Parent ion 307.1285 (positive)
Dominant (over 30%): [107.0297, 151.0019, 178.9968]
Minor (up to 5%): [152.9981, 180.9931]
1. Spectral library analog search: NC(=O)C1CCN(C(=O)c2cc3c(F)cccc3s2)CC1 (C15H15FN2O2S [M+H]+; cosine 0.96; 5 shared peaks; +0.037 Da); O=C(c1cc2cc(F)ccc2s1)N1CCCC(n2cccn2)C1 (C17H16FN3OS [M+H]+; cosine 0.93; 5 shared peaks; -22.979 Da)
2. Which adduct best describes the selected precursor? [M+H]+
3. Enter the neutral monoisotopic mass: 306.1202
4. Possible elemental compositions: C16H19FN2OS (+3.3 ppm), C16H14N6O (-5.5 ppm), C9H20F2N2O7 (-8.6 ppm), C11H22N4O2S2 (+9.2 ppm); 41 CHNOPSFCl formulas within 10 ppm
5. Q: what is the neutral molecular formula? C16H19FN2OS
6. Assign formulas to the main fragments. 178.9968 C9H4FOS+; 151.0019 C8H4FS+
7. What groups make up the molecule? amide; primary amine; benzene ring; piperidine; thiophene; aryl fluoride
8. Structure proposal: NCCC1CCN(C(=O)c2cc3ccc(F)cc3s2)CC1
9. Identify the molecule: 2-[1-(6-fluoro-1-benzothiophene-2-carbonyl)piperidin-4-yl]ethan-1-amine
10. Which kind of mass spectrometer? Bruker timsTOF Pro 2
11. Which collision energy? 60 eV
12. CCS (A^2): 174.1
